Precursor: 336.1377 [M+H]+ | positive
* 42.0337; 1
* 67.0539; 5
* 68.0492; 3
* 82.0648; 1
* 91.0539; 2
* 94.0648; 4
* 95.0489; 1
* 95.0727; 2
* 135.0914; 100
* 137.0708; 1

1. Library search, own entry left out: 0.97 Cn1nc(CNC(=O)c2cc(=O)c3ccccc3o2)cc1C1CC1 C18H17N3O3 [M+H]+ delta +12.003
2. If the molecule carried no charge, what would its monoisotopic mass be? 335.1304
3. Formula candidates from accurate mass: C16H21N3O3S (+0.2 ppm), C10H22N7O2PS (+3.3 ppm), C14H26NO4PS (-4.8 ppm); 31 CHNOPSFCl formulas within 5 ppm
4. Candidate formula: C16H21N3O3S
5. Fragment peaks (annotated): 135.0914 C8H11N2+, 67.0539 C5H7+
6. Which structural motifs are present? sulfonamide; benzene ring; pyrazole
7. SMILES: CCOc1ccccc1S(=O)(=O)NCc1cc(C2CC2)n(C)n1
8. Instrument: Orbitrap ID-X
9. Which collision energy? NCE 60%
